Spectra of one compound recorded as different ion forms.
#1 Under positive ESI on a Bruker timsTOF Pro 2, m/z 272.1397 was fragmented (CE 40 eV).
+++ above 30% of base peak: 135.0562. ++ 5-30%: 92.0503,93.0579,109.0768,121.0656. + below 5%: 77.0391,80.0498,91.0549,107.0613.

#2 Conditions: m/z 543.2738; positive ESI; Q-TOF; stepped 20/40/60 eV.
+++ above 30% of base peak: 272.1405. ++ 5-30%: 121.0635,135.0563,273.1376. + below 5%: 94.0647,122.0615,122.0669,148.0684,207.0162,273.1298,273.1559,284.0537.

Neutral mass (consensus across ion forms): 271.1324 from 272.1397 as [M+H]+, 271.1333 from 543.2738 as [2M+H]+
formula	C15H17N3O2
fragments	from the [2M+H]+ precursor, 272.1405 C15H18N3O2+; 135.0563 C7H7N2O+; 121.0635 C8H9O+
smiles	COc1ccc(CNC(=O)NCc2cccnc2)cc1
